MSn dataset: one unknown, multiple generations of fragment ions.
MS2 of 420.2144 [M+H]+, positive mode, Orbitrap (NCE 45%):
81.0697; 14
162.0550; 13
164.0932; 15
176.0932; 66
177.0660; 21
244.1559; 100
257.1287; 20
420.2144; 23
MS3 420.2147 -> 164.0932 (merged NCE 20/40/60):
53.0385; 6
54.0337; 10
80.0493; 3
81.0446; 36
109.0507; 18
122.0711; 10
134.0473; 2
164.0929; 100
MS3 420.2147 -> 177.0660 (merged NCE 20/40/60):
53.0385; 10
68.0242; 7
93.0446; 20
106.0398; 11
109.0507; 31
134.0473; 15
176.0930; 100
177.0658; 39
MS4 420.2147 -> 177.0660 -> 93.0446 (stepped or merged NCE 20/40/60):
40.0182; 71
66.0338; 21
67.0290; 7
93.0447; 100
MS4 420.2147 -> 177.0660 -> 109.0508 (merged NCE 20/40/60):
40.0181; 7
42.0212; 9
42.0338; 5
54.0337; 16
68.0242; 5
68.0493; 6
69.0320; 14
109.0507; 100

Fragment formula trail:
C22H26N7O2+ -(C15H16N2O2)-> C7H10N5+
C22H26N7O2+ -(C13H17N5)-> C9H9N2O2+
Formula: C22H25N7O2
Smiles: COc1ccc2c(=O)n(CC3CCN(c4c(C)c(C)nc5ncnn45)CC3)cnc2c1
